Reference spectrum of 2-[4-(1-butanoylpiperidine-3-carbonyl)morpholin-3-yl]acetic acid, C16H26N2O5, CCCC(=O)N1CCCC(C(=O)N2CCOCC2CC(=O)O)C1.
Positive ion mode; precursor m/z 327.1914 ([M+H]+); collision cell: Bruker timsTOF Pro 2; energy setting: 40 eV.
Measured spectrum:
Tall [30-100%] | 112.076 [C6H10NO+]	84.081 [C5H10N+]
Medium [5-30%] | 154.123 [C9H16NO+]	171.092	146.081 [C6H12NO3+]	182.118 [C10H16NO2+]	86.060 [C4H8NO+]	130.086 [C6H12NO2+]	138.092 [C8H12NO+]
Short [0-5%] | 257.148 [C12H21N2O4+]	225.161 [C12H21N2O2+]
